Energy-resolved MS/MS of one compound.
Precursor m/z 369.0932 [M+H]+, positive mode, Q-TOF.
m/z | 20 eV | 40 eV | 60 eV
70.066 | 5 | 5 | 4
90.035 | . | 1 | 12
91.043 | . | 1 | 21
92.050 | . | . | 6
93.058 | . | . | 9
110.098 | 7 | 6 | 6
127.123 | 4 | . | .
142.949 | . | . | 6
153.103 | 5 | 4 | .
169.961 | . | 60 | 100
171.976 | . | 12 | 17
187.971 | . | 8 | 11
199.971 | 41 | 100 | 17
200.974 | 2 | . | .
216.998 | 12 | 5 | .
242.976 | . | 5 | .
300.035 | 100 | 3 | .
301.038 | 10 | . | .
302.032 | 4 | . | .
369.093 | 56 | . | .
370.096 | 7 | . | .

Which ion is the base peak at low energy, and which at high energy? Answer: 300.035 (C11H15BrN3O2+) and 169.961 (C6H5BrN+), respectively.
Question: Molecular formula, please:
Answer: C15H21BrN4O2
Question: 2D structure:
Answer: COc1ncc(Br)cc1CNC(=O)NCC1CCN1C1CC1
